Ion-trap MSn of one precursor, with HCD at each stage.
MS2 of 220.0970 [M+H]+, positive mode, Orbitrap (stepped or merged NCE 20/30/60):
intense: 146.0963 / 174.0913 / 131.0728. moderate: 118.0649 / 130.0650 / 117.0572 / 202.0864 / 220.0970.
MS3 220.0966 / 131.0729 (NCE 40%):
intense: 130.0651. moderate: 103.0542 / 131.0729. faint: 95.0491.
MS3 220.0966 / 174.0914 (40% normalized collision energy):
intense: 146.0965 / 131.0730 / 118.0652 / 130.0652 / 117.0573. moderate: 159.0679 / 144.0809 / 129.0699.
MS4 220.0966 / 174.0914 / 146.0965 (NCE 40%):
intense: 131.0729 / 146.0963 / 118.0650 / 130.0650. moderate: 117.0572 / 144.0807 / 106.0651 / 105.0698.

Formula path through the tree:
C12H14NO3+, minus C3H5O3 gives C9H9N+
C12H14NO3+, minus CH2O2 gives C11H12NO+, minus CO gives C10H12N+
1. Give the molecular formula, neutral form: C12H13NO3
2. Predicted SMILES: O=C(O)CN1C(=O)CCCc2ccccc21
